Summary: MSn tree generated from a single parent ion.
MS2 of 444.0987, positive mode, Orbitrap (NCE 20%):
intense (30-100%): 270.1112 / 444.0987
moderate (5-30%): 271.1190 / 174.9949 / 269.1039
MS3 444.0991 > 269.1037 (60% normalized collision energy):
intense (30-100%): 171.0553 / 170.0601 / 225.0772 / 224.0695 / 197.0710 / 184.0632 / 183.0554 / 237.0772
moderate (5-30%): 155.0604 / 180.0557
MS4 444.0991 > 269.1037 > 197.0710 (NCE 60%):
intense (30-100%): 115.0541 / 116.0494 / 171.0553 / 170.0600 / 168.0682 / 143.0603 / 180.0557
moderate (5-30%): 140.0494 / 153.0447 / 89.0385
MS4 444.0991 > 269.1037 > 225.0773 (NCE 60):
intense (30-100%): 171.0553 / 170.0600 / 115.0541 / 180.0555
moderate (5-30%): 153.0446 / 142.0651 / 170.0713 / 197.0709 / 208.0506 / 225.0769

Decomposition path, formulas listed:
C21H20Cl2N5O2+ -(C7H7Cl2N)-> C14H13N4O2+ -(C2H4O)-> C12H9N4O+
By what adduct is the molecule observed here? [M+H]+
Formula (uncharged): C21H19Cl2N5O2
What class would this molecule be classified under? Indazoles
Enter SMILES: CC(Oc1ccc2[nH]nc(C=Cc3cnn(CCO)c3)c2c1)c1c(Cl)cncc1Cl
